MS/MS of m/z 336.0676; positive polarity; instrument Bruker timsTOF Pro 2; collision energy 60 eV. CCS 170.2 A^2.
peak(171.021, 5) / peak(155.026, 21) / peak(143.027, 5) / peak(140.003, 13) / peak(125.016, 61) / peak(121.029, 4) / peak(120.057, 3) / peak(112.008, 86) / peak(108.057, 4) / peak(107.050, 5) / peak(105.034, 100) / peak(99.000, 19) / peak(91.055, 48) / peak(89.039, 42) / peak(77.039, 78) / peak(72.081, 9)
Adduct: [M+H]+
Candidate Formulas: C14H13F4NO2S (0.0 ppm), C8H15F2N3O7S (+1.3 ppm), C7H13F4N7S2 (-2.0 ppm), C13H18ClNO5S (+2.7 ppm); 89 CHNOPSFCl formulas within 10 ppm
Formula: C13H18ClNO5S
Smiles: CCCN(CC(=O)O)S(=O)(=O)c1cc(Cl)c(OC)cc1C
